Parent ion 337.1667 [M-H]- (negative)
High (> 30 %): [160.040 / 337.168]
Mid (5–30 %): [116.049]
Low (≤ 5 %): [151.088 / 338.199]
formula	C19H22N4O2
fragments	116.049 C8H6N-
smiles	Cc1nn(C)c(C)c1C1COCCN1C(=O)c1cc2ccccc2[nH]1
instrument	Bruker timsTOF Pro 2
collision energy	20 eV
ccs	196.8
